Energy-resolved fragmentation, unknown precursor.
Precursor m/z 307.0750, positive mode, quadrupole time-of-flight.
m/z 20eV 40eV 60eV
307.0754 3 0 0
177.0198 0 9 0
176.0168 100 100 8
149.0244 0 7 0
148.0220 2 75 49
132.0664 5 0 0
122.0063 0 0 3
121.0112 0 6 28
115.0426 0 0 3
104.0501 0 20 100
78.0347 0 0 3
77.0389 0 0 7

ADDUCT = [M+H]+
FRAGMENTS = 176.0168 C9H6NOS+; 148.0220 C8H6NS+
FORMULA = C14H14N2O4S
SMILES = O=C(O)C1CN(C(=O)c2sccc2-n2cccc2)CCO1
